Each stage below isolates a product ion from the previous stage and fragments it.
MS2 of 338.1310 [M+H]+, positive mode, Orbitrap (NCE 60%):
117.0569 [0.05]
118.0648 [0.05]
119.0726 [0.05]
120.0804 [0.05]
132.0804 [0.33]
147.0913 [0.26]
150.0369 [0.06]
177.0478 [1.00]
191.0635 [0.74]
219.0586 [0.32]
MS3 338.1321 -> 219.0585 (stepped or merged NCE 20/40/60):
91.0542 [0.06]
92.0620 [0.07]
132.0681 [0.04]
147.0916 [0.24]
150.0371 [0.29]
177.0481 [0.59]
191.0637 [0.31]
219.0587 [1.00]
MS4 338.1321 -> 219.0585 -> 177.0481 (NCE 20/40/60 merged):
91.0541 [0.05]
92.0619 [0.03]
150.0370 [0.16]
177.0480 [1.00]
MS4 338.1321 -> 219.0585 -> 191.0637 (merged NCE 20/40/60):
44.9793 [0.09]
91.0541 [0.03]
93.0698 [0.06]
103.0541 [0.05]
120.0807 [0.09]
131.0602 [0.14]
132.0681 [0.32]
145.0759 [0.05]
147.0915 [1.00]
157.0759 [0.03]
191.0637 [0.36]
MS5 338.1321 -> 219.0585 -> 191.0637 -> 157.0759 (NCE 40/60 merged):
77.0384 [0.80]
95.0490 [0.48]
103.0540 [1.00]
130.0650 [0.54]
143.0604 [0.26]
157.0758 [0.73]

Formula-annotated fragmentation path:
C19H20N3OS+ -(C8H9N)-> C11H11N2OS+ -(C2H2O)-> C9H9N2S+
C19H20N3OS+ -(C8H9N)-> C11H11N2OS+ -(CO)-> C10H11N2S+ -(H2S)-> C10H9N2+
What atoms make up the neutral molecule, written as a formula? C19H19N3OS. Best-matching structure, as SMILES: Cc1cc2nc(SCC(=O)N3CCc4ccccc43)[nH]c2cc1C. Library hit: 2-(2,3-dihydro-1H-indol-1-yl)-2-oxoethyl 5,6-dimethyl-1H-benzimidazol-2-yl sulfide.
